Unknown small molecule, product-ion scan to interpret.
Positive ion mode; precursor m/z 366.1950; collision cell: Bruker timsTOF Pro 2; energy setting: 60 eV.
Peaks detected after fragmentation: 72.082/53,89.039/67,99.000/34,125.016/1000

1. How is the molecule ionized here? [M+H]+
2. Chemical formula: C19H28ClN3O2
3. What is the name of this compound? N-{1-[(4-chlorophenyl)methyl]piperidin-4-yl}-2-acetamido-3-methylbutanamide
4. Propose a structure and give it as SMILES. CC(=O)NC(C(=O)NC1CCN(Cc2ccc(Cl)cc2)CC1)C(C)C
